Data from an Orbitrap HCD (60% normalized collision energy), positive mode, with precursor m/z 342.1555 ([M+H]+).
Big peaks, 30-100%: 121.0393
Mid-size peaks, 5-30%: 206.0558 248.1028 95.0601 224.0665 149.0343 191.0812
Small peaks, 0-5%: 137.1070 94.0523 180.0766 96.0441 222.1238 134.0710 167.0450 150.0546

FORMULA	C17H19N5O3
NAME	1,3-dimethyl-2,4-dioxo-7-propyl-N-(pyridin-3-yl)-2,3,4,7-tetrahydro-1H-pyrrolo[2,3-d]pyrimidine-6-carboxamide
SMILES	N(C(=O)c1cc2c(=O)n(C)c(=O)n(C)c2n1CCC)c1cccnc1
